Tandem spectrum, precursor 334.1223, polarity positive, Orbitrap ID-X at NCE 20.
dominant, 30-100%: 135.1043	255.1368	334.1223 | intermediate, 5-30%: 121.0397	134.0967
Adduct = [M+H]+
Neutral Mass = 333.1147
Candidate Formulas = C14H13F2N7O (+0.2 ppm), C16H19N3O3S (+0.9 ppm), C12H22ClF2NO5 (-1.3 ppm), C14H21FNO5P (+2.7 ppm), C11H14F3N7O2 (-3.3 ppm); 35 CHNOPSFCl formulas within 5 ppm
Formula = C16H19N3O3S
Fragments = 255.1368 C15H17N3O+, 135.1043 C9H13N+, 121.0397 C6H5N2O+
Smiles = Cc1ccc(C)c(N(CC(=O)Nc2cccnc2)S(C)(=O)=O)c1
Name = 2-[2,5-dimethyl(methylsulfonyl)anilino]-N-(3-pyridinyl)acetamide
